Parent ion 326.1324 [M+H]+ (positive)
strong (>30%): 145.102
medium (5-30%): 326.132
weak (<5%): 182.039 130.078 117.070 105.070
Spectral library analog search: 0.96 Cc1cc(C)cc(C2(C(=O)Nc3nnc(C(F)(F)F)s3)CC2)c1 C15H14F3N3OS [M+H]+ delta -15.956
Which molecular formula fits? C18H19N3OS
Structure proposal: Cc1ccccc1C(NC(=O)Cc1cn2ccsc2n1)C1CC1
Identity: N-[cyclopropyl(2-methylphenyl)methyl]-2-{imidazo[2,1-b][1,3]thiazol-6-yl}acetamide
Instrument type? Bruker timsTOF Pro 2
Which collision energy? 20 eV
CCS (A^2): 183.5
